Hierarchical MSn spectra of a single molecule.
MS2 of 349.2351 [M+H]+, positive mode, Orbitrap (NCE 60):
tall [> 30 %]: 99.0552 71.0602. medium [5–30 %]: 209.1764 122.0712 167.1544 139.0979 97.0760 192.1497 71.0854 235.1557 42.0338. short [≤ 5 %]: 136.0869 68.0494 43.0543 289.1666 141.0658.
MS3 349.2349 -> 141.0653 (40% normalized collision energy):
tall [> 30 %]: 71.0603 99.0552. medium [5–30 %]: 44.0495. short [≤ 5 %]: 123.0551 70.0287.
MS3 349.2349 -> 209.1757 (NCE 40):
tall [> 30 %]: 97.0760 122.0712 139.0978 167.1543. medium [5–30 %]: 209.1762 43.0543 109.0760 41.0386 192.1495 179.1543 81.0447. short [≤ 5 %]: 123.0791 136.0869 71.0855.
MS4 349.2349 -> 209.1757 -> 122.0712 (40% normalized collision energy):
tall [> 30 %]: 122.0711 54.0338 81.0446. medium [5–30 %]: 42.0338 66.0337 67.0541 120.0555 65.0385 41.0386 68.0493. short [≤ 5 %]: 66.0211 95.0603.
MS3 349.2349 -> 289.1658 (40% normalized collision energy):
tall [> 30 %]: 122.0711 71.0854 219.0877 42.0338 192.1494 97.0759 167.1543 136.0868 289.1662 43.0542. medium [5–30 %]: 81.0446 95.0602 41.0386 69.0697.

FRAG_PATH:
C17H29N6O2+ -(C11H20N4)-> C6H9N2O2+
C17H29N6O2+ -(C6H8N2O2)-> C11H21N4+ -(C5H13N)-> C6H8N3+
C17H29N6O2+ -(C2H8N2)-> C15H21N4O2+
1. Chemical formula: C17H28N6O2
2. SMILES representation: c1(C)nn(CCCCC)c(C)c1C=NNC(=O)CC1NCCNC1=O
